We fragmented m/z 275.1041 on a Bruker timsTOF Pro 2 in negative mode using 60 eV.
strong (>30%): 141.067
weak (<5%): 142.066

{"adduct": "[M-H]-", "neutral_mass": "276.1110", "candidate_formulas": "C14H16N2O4 (+1.3 ppm), C12H18F2N2OS (+2.1 ppm), C13H21ClO4 (-5.3 ppm), C12H13FN6O (-7.6 ppm); 23 CHNOPSFCl formulas within 10 ppm", "formula": "C14H16N2O4", "smiles": "c1(C(C)(C)C)noc(=O)n1Cc1cccc(C(=O)O)c1", "name": "3-[(3-tert-butyl-5-oxo-4,5-dihydro-1,2,4-oxadiazol-4-yl)methyl]benzoic acid"}
